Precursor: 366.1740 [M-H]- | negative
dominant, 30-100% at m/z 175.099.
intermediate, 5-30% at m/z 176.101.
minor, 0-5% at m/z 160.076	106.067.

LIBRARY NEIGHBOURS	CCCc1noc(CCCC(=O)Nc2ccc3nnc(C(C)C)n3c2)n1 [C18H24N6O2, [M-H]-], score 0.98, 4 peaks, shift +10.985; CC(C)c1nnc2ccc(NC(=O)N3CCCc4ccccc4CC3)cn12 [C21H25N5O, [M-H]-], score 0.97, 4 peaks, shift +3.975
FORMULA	C20H22FN5O
FRAGMENTS	175.099 C9H11N4-
SMILES	CC(C)c1nnc2ccc(NC(=O)NC3CC(c4cccc(F)c4)C3)cn12
INSTRUMENT	Bruker timsTOF Pro 2
COLLISION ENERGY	40 eV
CCS	201.9
